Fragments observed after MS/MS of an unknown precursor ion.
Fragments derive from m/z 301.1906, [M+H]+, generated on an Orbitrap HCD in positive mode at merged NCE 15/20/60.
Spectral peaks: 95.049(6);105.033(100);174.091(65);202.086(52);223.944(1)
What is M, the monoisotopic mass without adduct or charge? 300.1838
Give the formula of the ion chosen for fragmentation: C18H25N2O2+
Main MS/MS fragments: 202.086 C12H12NO2+, 174.091 C11H12NO+, 105.033 C7H5O+
m/z 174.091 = C11H12NO+
Neutral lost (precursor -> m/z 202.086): C6H13N
Motif-indicating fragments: 105.033 = benzoyl
Elemental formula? C18H24N2O2
IHD? 8
Which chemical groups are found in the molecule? amide; benzene ring; piperidine; pyrrolidine
Annotated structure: CC1CCN(C(=O)C2CCCN2C(=O)c2ccccc2)CC1
